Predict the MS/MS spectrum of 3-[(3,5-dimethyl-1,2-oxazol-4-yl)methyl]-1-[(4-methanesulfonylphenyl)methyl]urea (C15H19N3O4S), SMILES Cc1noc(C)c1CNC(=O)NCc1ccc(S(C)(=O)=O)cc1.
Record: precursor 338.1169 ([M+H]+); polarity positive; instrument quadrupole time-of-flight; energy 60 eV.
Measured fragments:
Strong (>30%):
68.0498 [C4H6N+], 98.0605 [C5H8NO+], 107.0498
Medium (5-30%):
77.0392 [C6H5+], 82.0660 [C5H8N+], 110.0607 [C6H8NO+], 153.0666 [C7H9N2O2+]
Weak (<5%):
79.0549 [C6H7+], 111.0555 [C5H7N2O+]
Ion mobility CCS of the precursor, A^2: 163.8
